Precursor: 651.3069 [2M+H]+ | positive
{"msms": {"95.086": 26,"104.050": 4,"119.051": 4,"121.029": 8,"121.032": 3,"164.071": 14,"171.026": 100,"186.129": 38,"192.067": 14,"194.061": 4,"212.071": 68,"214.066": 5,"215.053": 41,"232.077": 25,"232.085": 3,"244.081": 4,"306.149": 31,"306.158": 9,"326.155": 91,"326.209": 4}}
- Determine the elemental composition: C17H21F2NO3
- Assigned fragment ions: 306.149 C17H21FNO3+, 232.077 C10H12F2NO3+, 212.071 C10H11FNO3+, 171.026 C8H5F2O2+, 121.029 C7H5O2+, 104.050 C7H6N+, 95.086 C7H11+
- Annotation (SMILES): O=C(c1ccccc1OC(F)F)N1CCOC2(CCCCC2)C1
- Which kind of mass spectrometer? Bruker timsTOF Pro 2
- Which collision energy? 60 eV
- Collision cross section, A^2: 240.8
